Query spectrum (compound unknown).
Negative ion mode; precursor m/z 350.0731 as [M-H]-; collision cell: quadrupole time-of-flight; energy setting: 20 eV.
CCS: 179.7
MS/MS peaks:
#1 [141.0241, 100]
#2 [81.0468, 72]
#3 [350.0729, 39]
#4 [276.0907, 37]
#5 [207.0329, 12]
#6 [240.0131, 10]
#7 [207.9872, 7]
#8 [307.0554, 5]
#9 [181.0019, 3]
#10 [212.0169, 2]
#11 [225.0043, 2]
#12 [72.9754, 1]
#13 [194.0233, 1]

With [M-H]- as the ion type, we get M = 350.0731 + 1.0073 = 351.0804.
formula_candidates=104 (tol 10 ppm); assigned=C14H14FN5O3S; error=+0.7 ppm; rdbe=10
Breaking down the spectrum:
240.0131 C10H7FNO3S-, loss of C4H6N4
207.9872 C9H3FNO2S-, loss of C5H10N4O
141.0241 C4H5N4S-, loss of C10H8FNO3
Possible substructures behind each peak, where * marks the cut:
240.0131 *SCC(=O)Nc1ccc(F)c(C(=O)OC)c1
207.9872 *SCC(=O)Nc1ccc(F)c(C(*)=O)c1
141.0241 *Sc1nnnn1C1CC1
These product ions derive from COC(=O)c1cc(NC(=O)CSc2nnnn2C2CC2)ccc1F, molecular formula C14H14FN5O3S.
